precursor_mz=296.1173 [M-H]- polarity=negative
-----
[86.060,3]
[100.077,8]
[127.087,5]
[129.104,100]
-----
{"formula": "C14H20ClN3O2", "fragments": "129.104 C6H13N2O-; 127.087 C6H11N2O-; 100.077 C5H10NO-", "smiles": "CC(C)C(=O)NCCNC(=O)NCc1ccc(Cl)cc1", "name": "N-[2-({[(4-chlorophenyl)methyl]carbamoyl}amino)ethyl]-2-methylpropanamide", "instrument": "Bruker timsTOF Pro 2", "collision_energy": "40 eV", "ccs": "172.6"}
